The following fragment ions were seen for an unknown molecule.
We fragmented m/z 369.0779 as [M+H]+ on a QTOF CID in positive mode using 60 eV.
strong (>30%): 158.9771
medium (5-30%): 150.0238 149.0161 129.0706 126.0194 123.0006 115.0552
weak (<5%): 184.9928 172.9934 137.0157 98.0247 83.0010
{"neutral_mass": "368.0694", "fragments": "158.9771 C7H5Cl2+; 150.0238 C9H7Cl+; 126.0194 C5H4NO3+", "formula": "C17H18Cl2N2O3", "groups": "amide; methoxy; benzene ring; piperidine; aryl chloride", "smiles": "COc1cc(C(=O)N2CCC(Cc3cc(Cl)ccc3Cl)CC2)on1"}
